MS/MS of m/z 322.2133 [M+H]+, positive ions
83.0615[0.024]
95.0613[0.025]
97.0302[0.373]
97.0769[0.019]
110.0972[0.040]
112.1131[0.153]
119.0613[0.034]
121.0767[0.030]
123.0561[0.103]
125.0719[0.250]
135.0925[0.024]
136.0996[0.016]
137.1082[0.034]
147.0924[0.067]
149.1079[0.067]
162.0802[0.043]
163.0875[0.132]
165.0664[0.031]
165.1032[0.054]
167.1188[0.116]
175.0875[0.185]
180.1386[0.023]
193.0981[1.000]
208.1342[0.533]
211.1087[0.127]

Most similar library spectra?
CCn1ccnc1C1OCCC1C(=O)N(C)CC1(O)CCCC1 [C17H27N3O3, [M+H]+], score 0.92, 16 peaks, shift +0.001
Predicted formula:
C17H27N3O3
Give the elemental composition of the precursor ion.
C17H28N3O3+
Which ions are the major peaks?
208.1342 C12H18NO2+, 193.0981 C10H13N2O2+, 175.0875 C10H11N2O+, 167.1188 C9H15N2O+, 163.0875 C9H11N2O+, 125.0719 C6H9N2O+, 112.1131 C7H14N+, 97.0302 C5H5O2+
Which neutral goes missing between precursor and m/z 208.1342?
C5H10N2O
Output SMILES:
CCn1ccnc1C1OCCC1C(=O)N(CC(C)(C)O)C1CC1
MS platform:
Bruker timsTOF Pro 2
Energy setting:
40 eV
CCS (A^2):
171.5
